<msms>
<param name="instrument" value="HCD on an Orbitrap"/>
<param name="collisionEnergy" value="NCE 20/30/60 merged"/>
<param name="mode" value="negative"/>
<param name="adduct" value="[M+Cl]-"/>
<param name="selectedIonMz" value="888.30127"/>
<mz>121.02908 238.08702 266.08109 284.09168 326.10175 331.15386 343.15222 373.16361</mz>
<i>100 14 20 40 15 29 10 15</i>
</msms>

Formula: C47H51NO14. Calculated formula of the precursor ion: C47H51ClNO14-. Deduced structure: CC(=O)OC1C(=O)C2(C)C(O)CC3OCC3(OC(C)=O)C2C(OC(=O)c2ccccc2)C2(O)CC(OC(=O)C(O)C(NC(=O)c3ccccc3)c3ccccc3)C(C)=C1C2(C)C. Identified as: 7-Epitaxol. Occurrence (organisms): Taxus cuspidata, Taxus baccata and 8 more.
